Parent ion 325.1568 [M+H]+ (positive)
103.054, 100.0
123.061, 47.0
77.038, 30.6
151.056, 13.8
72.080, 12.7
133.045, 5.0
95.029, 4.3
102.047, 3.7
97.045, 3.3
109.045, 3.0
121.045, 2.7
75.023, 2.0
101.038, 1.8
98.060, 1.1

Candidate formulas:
C16H21FN2O4 (+3.0 ppm), C14H21ClN6O (+9.2 ppm), C15H29ClO3S (-9.5 ppm); 43 CHNOPSFCl formulas within 10 ppm
Elemental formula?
C16H21FN2O4
Assign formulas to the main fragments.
123.061 C8H8F+, 103.054 C8H7+, 77.038 C6H5+
Translate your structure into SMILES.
COC(=O)C(C)(C)CNC(=O)NC1CCOc2ccc(F)cc21
Instrument:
Bruker timsTOF Pro 2
CE:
60 eV
CCS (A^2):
171.0
